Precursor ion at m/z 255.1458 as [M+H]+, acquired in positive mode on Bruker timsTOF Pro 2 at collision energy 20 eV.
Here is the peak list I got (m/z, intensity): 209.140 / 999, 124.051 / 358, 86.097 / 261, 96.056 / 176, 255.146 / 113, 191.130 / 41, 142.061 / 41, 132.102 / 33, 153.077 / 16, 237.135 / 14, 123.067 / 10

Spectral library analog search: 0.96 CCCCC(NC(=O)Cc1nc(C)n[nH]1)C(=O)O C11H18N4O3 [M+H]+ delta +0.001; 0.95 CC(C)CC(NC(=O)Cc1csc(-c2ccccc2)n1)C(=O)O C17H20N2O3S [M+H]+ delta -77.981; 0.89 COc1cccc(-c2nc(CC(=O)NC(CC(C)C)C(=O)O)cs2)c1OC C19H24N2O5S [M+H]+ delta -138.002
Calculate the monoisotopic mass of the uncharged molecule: 254.1379
Possible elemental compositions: C11H18N4O3 (+2.5 ppm), C9H20F2N4S (+3.3 ppm), C9H23N2O4P (-4.0 ppm), C9H15FN8 (-7.3 ppm); 10 CHNOPSFCl formulas within 10 ppm
What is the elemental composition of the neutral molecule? C11H18N4O3
PRECURSOR_FORMULA: C11H19N4O3+
Functional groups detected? carboxylic acid, amide
Which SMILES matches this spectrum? Cc1n[nH]c(CC(=O)NC(CC(C)C)C(=O)O)n1
